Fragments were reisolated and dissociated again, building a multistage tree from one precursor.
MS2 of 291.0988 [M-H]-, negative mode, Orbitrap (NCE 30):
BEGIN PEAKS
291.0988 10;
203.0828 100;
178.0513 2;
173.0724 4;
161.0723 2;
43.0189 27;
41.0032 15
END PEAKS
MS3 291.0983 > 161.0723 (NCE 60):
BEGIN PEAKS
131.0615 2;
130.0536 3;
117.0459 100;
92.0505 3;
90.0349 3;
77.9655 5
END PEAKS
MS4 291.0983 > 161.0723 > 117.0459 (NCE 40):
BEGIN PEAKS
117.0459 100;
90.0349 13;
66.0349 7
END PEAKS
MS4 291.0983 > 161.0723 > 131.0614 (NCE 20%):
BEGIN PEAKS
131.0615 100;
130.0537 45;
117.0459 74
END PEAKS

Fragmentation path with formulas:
C14H15N2O5- -(C5H6O4)-> C9H9N2O- -(C2H4O)-> C7H5N2-
C14H15N2O5- -(C5H6O4)-> C9H9N2O- -(CH2O)-> C8H7N2-
FORMULA: C14H16N2O5
SMILES: CC(=O)Nc1ccc(C(=O)N2CCOC(C(=O)O)C2)cc1
